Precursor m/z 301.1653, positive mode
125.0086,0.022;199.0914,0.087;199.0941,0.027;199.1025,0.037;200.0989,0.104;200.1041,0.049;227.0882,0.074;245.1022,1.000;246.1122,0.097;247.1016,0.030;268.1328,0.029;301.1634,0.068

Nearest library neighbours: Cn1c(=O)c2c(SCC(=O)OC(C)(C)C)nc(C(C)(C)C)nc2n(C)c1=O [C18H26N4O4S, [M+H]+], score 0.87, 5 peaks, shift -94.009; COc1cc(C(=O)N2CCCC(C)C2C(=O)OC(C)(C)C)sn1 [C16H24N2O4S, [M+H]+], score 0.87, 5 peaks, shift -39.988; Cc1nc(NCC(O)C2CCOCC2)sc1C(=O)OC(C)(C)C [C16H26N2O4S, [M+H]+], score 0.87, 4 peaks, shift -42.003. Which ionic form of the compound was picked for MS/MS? [M+H]+. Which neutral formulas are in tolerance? C16H20N4O2 (-2.0 ppm), C9H20N10S (-4.3 ppm), C13H21FN4O3 (-5.8 ppm), C9H25N4O5P (+5.9 ppm), C15H25ClN2O2 (-8.1 ppm); 26 CHNOPSFCl formulas within 10 ppm. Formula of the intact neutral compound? C16H20N4O2. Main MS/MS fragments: 246.1122 C12H14N4O2+; 245.1022 C12H13N4O2+. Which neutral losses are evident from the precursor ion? C4H8 (butene) to 245.1022. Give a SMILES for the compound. CC(C)(C)OC(=O)C1CCCN1c1ccc2nccnc2n1. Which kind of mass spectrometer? Bruker timsTOF Pro 2. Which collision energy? 20 eV. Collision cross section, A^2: 169.4.
